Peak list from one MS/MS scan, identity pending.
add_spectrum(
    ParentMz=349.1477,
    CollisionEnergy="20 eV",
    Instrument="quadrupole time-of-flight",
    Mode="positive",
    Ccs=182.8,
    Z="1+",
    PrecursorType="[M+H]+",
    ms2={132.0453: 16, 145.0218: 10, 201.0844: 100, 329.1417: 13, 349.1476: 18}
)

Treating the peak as [M+H]+ leaves a neutral of 349.1477 - 1.0073 = 348.1404 Da.
Formula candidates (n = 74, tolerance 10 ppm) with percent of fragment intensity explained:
C10H18F2N10S -0.1 ppm, 100%
C12H21F5N4S -0.8 ppm, 100%
C17H18F2N4O2 +1.8 ppm, 100%
Both C17H18F2N4O2 and C10H18F2N10S account for the product ions equally. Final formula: C17H18F2N4O2 (+1.8 ppm, RDBE 10).
Given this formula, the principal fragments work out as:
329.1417 C17H18FN4O2+, loss of hydrogen fluoride (FH)
201.0844 C9H11F2N2O+, loss of C8H8N2O
145.0218 C5H3F2N2O+, loss of C12H16N2O
For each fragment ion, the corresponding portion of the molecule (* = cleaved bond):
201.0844 *C(=O)c1cnn(CC(C)C)c1C(F)F
145.0218 *C(=O)c1cnn(*)c1C(F)F
Best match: n1(CC(C)C)ncc(C(=O)NCc2nc3ccccc3o2)c1C(F)F [C17H18F2N4O2]
